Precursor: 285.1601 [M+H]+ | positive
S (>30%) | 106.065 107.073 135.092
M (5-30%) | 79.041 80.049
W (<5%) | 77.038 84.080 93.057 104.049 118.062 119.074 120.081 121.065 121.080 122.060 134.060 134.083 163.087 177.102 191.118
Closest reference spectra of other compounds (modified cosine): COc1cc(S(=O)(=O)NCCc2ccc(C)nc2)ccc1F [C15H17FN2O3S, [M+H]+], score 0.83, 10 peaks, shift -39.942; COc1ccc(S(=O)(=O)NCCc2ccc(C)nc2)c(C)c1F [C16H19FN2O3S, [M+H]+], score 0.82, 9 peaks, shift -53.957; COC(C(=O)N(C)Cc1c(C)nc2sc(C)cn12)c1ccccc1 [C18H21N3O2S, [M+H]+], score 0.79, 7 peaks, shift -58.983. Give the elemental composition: C17H20N2O2. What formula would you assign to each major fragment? 135.092 C8H11N2+; 107.073 C7H9N+; 106.065 C7H8N+; 80.049 C5H6N+; 79.041 C5H5N+. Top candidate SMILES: CCC(NC(=O)C(C)Oc1ccccc1)c1ccncc1. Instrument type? Bruker timsTOF Pro 2. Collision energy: 40 eV. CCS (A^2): 174.8.
